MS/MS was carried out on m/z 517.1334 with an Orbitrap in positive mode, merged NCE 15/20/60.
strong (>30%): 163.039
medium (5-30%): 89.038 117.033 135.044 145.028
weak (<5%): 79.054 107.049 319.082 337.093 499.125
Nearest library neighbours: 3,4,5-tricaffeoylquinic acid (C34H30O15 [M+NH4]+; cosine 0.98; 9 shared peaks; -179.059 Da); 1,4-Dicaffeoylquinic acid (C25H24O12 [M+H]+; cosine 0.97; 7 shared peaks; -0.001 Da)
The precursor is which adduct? [M+H]+
Elemental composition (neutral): C25H24O12
Main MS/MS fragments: 163.039 C9H7O3+, 145.028 C9H5O2+, 135.044 C8H7O2+, 117.033 C8H5O+, 89.038 C7H5+
Predicted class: Organic oxygen compounds > Organooxygen compounds > Alcohols and polyols
Natural-product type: Shikimates and Phenylpropanoids; Phenylpropanoids (C6-C3); Cinnamic acids and derivatives
Best-matching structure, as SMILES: C(=CC(=O)OC1CC(O)(C(=O)O)CC(O)C1OC(=O)C=Cc1ccc(O)c(O)c1)c1ccc(O)c(O)c1
Organism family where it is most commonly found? Asteraceae
